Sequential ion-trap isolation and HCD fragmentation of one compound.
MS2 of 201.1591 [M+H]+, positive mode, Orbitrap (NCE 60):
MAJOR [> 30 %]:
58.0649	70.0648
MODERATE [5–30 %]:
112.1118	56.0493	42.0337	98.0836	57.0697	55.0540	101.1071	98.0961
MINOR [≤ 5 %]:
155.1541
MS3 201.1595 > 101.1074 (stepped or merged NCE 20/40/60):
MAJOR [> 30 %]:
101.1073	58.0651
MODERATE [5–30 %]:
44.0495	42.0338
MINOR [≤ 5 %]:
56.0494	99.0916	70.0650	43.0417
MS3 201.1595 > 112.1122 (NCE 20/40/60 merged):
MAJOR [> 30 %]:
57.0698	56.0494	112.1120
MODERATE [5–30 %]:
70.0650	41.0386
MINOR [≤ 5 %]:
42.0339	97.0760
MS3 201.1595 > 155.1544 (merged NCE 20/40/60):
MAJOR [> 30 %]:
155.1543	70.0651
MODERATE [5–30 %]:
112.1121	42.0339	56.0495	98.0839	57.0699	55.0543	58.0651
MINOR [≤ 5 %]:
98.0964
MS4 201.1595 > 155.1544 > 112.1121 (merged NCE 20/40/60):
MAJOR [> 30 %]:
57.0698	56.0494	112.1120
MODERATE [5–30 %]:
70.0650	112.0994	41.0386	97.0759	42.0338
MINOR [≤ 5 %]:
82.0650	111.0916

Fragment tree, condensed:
C10H21N2O2+ -(C5H8O2)-> C5H13N2+
C10H21N2O2+ -(C3H7NO2)-> C7H14N+
C10H21N2O2+ -(CH2O2)-> C9H19N2+ -(C2H5N)-> C7H14N+
FORMULA	C10H20N2O2
SMILES	CC(C)C(C(=O)O)N1CCN(C)CC1
NAME	3-methyl-2-(4-methylpiperazin-1-yl)butanoic acid
